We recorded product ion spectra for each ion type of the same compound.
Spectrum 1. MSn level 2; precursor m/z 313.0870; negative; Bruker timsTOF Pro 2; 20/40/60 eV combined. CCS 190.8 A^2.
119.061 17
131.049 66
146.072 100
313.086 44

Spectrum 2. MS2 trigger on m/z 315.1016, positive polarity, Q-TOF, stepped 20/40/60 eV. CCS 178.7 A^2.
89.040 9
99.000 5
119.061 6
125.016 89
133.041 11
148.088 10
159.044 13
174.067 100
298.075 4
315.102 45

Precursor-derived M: 314.0943 from 313.0870 as [M-H]-, 314.0943 from 315.1016 as [M+H]+.
- Determine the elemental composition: C16H15ClN4O
- Major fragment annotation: from the [M-H]- precursor, 146.072 C8H8N3-
- Compound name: N-[(4-chlorophenyl)methyl]-4-(1-methyl-1H-pyrazol-4-yl)-1H-pyrrole-3-carboxamide
- Proposed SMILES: Cn1cc(-c2c[nH]cc2C(=O)NCc2ccc(Cl)cc2)cn1
